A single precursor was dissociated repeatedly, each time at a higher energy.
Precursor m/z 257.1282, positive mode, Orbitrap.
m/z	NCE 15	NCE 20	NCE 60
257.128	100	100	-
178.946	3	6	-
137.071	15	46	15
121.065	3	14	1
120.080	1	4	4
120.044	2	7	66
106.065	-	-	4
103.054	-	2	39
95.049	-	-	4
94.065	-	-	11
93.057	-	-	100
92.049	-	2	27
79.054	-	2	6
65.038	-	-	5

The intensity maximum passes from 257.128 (C15H17N2O2+) at low energy to 93.057 (C6H7N+) at high energy.
Adduct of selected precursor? [M+H]+
Molecular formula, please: C15H16N2O2
Best-matching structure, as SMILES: O=C(Cc1cccnc1)NC(CO)c1ccccc1
